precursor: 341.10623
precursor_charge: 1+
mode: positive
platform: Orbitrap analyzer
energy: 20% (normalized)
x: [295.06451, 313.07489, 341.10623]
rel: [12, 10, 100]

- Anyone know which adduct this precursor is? [M+H]+
- Which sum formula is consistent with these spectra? C17H16N4O2S
- Report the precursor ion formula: C17H17N4O2S+
- Key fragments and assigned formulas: 313.07489 C15H13N4O2S+; 295.06451 C15H11N4OS+
- So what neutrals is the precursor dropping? C2H4 (ethylene) to 313.07489; C2H6O (ethanol) to 295.06451
- Proposed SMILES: CCOC(=O)CSc1nnc(-c2cccnc2)n1-c1ccccc1
